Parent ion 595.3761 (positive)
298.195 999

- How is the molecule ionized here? [2M+H]+
- Formula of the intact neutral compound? C18H23N3O
- Instrument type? Bruker timsTOF Pro 2
- Energy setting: 20/40/60 eV combined
- Collision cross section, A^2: 227.5
